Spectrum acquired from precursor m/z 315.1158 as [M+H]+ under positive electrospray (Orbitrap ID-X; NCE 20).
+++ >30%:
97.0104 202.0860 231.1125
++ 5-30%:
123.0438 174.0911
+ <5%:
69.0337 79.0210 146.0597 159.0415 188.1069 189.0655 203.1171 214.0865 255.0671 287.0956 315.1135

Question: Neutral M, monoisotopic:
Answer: 314.1089
Question: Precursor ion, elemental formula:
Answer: C17H19N2O2S+
Question: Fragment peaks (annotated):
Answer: 231.1125 C13H15N2O2+; 202.0860 C12H12NO2+; 97.0104 C5H5S+
Question: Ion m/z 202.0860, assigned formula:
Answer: C12H12NO2+
Question: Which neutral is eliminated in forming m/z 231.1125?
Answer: C4H4S
Question: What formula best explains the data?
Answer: C17H18N2O2S
Question: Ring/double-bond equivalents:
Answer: 10
Question: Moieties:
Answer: amide, benzene ring, thiophene
Question: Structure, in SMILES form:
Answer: C1CC1C(=O)Nc1ccc(CC(=O)NCc2cccs2)cc1
